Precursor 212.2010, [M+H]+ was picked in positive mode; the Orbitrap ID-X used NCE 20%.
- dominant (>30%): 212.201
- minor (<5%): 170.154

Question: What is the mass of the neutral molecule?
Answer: 211.1936
Question: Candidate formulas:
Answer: C13H25NO (+0.5 ppm)
Question: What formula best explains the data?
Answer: C13H25NO
Question: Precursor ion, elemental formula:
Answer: C13H26NO+
Question: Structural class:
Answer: Lipids and lipid-like molecules > Prenol lipids > Monoterpenoids
Question: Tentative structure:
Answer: CCNC(=O)C1CC(C)CCC1C(C)C
Question: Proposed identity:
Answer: Ethyl menthane carboxamide
